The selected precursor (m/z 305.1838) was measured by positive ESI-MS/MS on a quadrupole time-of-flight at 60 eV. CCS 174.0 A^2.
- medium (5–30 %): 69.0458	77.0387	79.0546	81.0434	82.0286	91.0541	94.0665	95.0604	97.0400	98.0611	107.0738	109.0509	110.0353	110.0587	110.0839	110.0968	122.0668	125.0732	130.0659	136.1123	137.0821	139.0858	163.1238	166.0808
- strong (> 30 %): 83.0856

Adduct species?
[M+H]+
Which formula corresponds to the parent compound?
C13H20N8O
What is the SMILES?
C1CCC(Cn2nnc(C(=O)NCCn3ncnn3)c2C)C1
Which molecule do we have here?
1-(cyclopentylmethyl)-5-methyl-N-[2-(2H-1,2,3,4-tetrazol-2-yl)ethyl]-1H-1,2,3-triazole-4-carboxamide
